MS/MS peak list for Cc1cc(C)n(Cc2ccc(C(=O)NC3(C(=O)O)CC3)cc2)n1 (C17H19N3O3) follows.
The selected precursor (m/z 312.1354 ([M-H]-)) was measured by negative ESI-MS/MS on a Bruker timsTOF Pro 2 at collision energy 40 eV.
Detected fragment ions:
	95.0619 [1000]
	185.1094 [123]
	170.0847 [113]
	172.0768 [25]
Collision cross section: 189.7
